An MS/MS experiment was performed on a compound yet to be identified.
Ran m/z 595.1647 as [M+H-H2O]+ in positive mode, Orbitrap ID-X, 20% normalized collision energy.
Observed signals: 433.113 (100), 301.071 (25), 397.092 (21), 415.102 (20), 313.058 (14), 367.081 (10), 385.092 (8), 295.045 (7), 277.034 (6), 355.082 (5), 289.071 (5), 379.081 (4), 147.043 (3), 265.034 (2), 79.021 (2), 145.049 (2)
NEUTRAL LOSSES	C6H10O5 (an anhydrohexose) to 433.113; C6H12O6 (a hexose) to 415.102
FORMULA	C27H32O16
SMILES	c1cc(O)ccc1C=CC(O)=C1C(=O)C(O)(C2OC(CO)C(O)C(O)C2O)C(=O)C(C2OC(CO)C(O)C(O)C2O)=C1O
NAME	Hydroxysafflor Yellow A
MAIN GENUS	Carthamus
